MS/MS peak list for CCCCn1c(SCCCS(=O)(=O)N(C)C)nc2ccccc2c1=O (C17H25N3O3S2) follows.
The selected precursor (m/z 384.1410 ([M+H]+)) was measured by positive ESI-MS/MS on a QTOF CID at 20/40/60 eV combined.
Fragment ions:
large (30-100%) | 108.0120 [C2H6NO2S+]; 150.0592 [C5H12NO2S+]; 339.0839 [C15H19N2O3S2+]; 384.1413 [C17H26N3O3S2+]
medium (5-30%) | 92.0170 [C2H6NOS+]; 132.0455; 162.0015 [C8H4NOS+]; 179.0280 [C8H7N2OS+]; 219.0594 [C11H11N2OS+]; 275.1219 [C15H19N2OS+]; 291.1167
small (0-5%) | 201.1029 [C12H13N2O+]; 235.0902 [C12H15N2OS+]; 247.0904 [C13H15N2OS+]; 274.1133 [C15H18N2OS+]
Ion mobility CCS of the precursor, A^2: 188.1
